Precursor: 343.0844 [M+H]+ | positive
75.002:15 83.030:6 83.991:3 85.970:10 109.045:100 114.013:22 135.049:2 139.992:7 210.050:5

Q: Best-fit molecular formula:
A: C14H13F3N4OS
Q: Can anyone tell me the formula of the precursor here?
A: C14H14F3N4OS+
Q: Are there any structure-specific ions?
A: 109.045 = fluorobenzyl
Q: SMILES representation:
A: O=C(Nc1nnc(Cc2ccccc2F)s1)NC1(C(F)F)CC1
Q: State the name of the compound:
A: 3-[1-(difluoromethyl)cyclopropyl]-1-{5-[(2-fluorophenyl)methyl]-1,3,4-thiadiazol-2-yl}urea
Q: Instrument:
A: Bruker timsTOF Pro 2
Q: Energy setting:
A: 60 eV
Q: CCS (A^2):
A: 176.4
